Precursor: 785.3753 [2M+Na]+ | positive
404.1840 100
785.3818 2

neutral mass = 381.1940
formula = C23H27NO4
fragments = 404.1840 C23H27NNaO4+
instrument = Bruker timsTOF Pro 2
collision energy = stepped 20/40/60 eV
ccs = 289.0
